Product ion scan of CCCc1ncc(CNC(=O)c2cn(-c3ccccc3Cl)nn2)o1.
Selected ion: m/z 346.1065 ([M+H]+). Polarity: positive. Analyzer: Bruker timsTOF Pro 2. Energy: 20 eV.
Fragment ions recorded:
>30%: 124.076 [C7H10NO+]	125.084	178.006	248.059	346.107 [C16H17ClN5O2+] | 5-30%: 71.061 [C3H7N2+]	141.103 [C7H13N2O+]	167.082 [C8H11N2O2+]	231.033	249.055	290.106 | <5%: 276.065 [C12H11ClN5O+]
